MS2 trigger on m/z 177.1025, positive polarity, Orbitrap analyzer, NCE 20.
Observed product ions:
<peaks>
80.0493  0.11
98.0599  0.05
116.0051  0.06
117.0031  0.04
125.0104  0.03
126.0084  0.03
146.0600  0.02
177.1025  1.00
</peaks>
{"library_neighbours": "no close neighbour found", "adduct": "[M+H]+", "candidate_formulas": "C10H12N2O (+1.5 ppm)", "formula": "C10H12N2O", "fragments": "98.0599 C5H8NO+, 80.0493 C5H6N+", "smiles": "c1ncccc1C1CCC(=O)N1C", "name": "cotinine"}
